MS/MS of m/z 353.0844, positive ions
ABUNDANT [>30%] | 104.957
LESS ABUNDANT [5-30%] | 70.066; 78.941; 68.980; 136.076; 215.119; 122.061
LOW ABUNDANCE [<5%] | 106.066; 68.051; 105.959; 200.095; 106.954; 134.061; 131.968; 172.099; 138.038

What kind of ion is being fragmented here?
[M+H]+
Formula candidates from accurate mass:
C13H13F5N4S (-2.8 ppm), C15H17ClN4O2S (+3.0 ppm), C10H17FN6O3S2 (-4.6 ppm), C9H17Cl2F3N6O (-6.2 ppm), C20H13FO5 (+6.9 ppm); 132 CHNOPSFCl formulas within 10 ppm
Assigned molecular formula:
C15H17ClN4O2S
What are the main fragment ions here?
215.119 C13H15N2O+, 136.076 C8H10NO+, 122.061 C7H8NO+, 106.066 C7H8N+, 70.066 C4H8N+
Elucidated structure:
COc1ccc(NC(=O)C2CCCN2Cc2nnsc2Cl)cc1
Substance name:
1-[(5-chloro-1,2,3-thiadiazol-4-yl)methyl]-N-(4-methoxyphenyl)pyrrolidine-2-carboxamide
Which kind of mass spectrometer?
Bruker timsTOF Pro 2
Energy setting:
60 eV
Collision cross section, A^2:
176.9
